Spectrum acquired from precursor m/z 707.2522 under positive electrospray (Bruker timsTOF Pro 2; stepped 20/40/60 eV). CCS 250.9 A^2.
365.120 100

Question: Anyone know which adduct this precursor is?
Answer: [2M+Na]+
Question: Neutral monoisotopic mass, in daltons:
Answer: 342.1304
Question: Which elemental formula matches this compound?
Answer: C15H17F3N4O2
Question: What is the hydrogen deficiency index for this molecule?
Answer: 8
